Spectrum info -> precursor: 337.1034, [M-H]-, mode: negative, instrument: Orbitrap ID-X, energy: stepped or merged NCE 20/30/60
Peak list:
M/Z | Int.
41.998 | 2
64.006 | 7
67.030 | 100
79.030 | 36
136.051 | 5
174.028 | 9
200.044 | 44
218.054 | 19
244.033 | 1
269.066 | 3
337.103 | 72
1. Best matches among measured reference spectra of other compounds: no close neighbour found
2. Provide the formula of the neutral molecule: C14H13F3N6O
3. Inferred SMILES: O=C(NCCn1cccn1)c1cnc2c(c1)c(C(F)(F)F)nn2C
